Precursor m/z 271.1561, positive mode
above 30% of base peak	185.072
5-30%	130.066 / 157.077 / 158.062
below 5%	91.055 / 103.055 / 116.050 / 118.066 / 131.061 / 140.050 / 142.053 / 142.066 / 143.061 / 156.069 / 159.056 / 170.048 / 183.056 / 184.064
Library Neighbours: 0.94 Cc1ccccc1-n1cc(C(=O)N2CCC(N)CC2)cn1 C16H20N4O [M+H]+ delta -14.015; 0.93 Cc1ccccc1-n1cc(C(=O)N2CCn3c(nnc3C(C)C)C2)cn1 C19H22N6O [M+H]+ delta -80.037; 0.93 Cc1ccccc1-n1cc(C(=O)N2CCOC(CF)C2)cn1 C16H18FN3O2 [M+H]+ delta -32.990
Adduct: [M+H]+
Formula: C15H18N4O
Name: (3R)-1-[1-(2-methylphenyl)-1H-pyrazole-4-carbonyl]pyrrolidin-3-amine
Smiles: Cc1ccccc1-n1cc(C(=O)N2CCC(N)C2)cn1
Instrument: Bruker timsTOF Pro 2
Collision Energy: 40 eV
Ccs: 167.9
